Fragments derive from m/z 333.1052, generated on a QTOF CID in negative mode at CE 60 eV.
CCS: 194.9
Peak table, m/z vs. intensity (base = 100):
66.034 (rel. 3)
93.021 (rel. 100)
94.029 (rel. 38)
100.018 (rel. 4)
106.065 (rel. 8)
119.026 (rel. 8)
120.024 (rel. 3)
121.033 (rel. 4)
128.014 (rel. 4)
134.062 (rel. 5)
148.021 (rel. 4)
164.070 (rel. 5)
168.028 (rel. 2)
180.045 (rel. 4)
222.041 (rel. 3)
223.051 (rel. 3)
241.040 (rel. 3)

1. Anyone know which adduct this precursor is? [M-H]-
2. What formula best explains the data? C17H16F2N2O3
3. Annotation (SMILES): O=C(Nc1cccc(C(F)F)c1)c1ccnc(OC2CCOC2)c1
